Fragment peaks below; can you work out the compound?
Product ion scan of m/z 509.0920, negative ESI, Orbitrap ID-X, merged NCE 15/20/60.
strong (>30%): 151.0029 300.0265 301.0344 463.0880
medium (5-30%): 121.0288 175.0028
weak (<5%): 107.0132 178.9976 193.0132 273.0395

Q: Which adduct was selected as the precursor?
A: [M+HCOO]-
Q: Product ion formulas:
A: 463.0880 C21H19O12-; 301.0344 C15H9O7-; 151.0029 C7H3O4-
Q: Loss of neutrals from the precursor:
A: CH2O2 (formic acid from the adduct) to 463.0880
Q: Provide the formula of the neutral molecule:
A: C21H20O12
Q: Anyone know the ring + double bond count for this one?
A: 12
Q: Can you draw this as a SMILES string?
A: O=c1c(O)c(-c2ccc(O)c(O)c2)oc2cc(OC3OC(CO)C(O)C(O)C3O)cc(O)c12
Q: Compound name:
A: Quercimeritrin
